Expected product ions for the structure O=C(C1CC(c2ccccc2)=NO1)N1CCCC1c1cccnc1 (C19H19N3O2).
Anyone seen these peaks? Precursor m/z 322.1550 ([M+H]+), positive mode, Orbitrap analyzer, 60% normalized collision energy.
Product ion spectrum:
130.0648 100 [C9H8N+] / 132.0805 51 [C9H10N+] / 117.0569 48 [C8H7N+] / 149.1070 40 [C9H13N2+] / 147.0914 32 [C9H11N2+] / 95.0488 30 [C6H7O+] / 203.1177 27 [C12H15N2O+] / 185.1071 18 [C12H13N2+] / 115.0539 17 [C9H7+] / 118.0648 16 [C8H8N+] / 80.0491 14 [C5H6N+] / 146.0598 13 [C9H8NO+] / 55.0176 12 [C3H3O+] / 148.0991 11 [C9H12N2+] / 77.0383 10 [C6H5+] / 128.0492 10 [C9H6N+] / 70.0648 10 [C4H8N+] / 106.0648 9 [C7H8N+] / 91.0538 8 [C7H7+] / 105.0444 7 [C6H5N2+]
